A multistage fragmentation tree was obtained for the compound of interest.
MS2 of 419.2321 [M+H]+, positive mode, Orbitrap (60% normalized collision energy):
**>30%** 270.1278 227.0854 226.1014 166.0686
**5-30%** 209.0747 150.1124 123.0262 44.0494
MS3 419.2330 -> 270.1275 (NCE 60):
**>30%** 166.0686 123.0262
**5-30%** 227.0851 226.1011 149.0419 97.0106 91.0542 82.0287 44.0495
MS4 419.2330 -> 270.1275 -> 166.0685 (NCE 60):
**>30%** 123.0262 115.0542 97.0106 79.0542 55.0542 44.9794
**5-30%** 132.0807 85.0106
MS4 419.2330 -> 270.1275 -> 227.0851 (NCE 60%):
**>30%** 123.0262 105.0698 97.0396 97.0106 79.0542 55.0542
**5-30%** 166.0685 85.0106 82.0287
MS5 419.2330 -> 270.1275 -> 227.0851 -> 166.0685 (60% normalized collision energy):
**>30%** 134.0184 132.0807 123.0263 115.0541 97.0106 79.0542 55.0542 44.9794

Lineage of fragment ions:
C18H35N4O5S+ -(C6H15NO3)-> C12H20N3O2S+ -(C3H8N2O2)-> C9H12NS+
C18H35N4O5S+ -(C6H15NO3)-> C12H20N3O2S+ -(C2H5N)-> C10H15N2O2S+ -(CH3NO2)-> C9H12NS+
Formula: C18H34N4O5S
Name: Biotin-PEG3-Amine
Smiles: NCCOCCOCCOCCNC(=O)CCCCC1SCC2NC(=O)NC21
